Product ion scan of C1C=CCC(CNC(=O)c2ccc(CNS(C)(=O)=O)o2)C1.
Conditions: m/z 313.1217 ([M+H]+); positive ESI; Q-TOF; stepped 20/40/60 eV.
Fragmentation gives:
94.0296:11[C5H4NO+] 95.0135:20[C5H3O2+] 95.0862:27[C7H11+] 122.0246:86[C6H4NO2+] 202.0174:100[C7H8NO4S+] 219.0439:18[C7H11N2O4S+] 231.0439:37[C8H11N2O4S+] 313.1219:58[C14H21N2O4S+]
